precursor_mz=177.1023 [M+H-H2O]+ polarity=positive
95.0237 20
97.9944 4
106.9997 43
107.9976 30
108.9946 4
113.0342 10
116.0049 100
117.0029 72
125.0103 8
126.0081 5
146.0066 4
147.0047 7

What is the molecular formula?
C10H14N2O2
Which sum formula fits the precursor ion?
C10H13N2O+
Instrument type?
Orbitrap ID-X
CE:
20% (normalized)
